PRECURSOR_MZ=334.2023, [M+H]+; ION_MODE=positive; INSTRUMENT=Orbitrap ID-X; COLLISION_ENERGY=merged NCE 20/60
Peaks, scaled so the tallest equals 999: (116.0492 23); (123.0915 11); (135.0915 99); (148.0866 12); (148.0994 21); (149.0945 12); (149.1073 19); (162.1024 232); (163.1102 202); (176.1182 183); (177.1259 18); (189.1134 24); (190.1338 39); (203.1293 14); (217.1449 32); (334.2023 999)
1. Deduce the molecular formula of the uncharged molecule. C20H23N5
2. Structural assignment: Cc1nc2c(c(N3CCN(Cc4ccc(C#N)cc4)CC3)n1)CCC2
3. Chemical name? 4-[(4-{2-methyl-5H,6H,7H-cyclopenta[d]pyrimidin-4-yl}piperazin-1-yl)methyl]benzonitrile
